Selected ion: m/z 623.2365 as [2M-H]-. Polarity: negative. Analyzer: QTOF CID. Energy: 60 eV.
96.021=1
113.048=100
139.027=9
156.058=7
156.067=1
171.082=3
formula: C16H16N4O3
precursor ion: C32H31N8O6-
groups: amide, methoxy, benzene ring
smiles: COc1ccc2cccc(CC(=O)NCc3n[nH]c(=O)[nH]3)c2c1
name: 2-(7-methoxynaphthalen-1-yl)-N-[(5-oxo-4,5-dihydro-1H-1,2,4-triazol-3-yl)methyl]acetamide
